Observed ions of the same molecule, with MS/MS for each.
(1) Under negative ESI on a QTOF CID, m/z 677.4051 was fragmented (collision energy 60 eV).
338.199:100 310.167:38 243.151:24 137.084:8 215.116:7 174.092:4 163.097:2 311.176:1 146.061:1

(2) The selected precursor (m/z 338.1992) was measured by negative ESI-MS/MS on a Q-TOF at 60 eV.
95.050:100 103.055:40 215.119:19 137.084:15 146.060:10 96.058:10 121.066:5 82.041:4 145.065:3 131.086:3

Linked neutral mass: 339.2062 from 677.4051 as [2M-H]-, 339.2065 from 338.1992 as [M-H]-
Which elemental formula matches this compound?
C19H25N5O
What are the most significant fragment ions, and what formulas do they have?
from the [2M-H]- precursor, 338.199 C19H24N5O-, 310.167 C17H20N5O-, 243.151 C15H19N2O-, 174.092 C11H12NO-, 137.084 C6H9N4-
Structure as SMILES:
Cc1nc(CN2CCN(C(=O)c3ccc(C4CCC4)cc3)CC2)n[nH]1
